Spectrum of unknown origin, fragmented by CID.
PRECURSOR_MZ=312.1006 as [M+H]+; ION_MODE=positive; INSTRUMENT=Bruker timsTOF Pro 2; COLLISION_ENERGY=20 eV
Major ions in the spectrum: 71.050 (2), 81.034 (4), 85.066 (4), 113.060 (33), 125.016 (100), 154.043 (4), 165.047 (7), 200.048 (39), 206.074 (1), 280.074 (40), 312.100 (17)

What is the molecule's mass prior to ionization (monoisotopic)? 311.0924. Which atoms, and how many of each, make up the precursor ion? C15H19ClNO4+. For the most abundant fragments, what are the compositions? 280.074 C14H15ClNO3+, 200.048 C9H11ClNO2+, 125.016 C7H6Cl+, 113.060 C6H9O2+, 81.034 C5H5O+. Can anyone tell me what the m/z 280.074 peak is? C14H15ClNO3+. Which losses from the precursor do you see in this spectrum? CH4O (methanol) to 280.074. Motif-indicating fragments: 125.016 = chlorobenzyl. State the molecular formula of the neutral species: C15H18ClNO4. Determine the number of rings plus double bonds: 7. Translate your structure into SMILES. COC1CC(C(=O)N(CC(=O)O)Cc2ccc(Cl)cc2)C1.
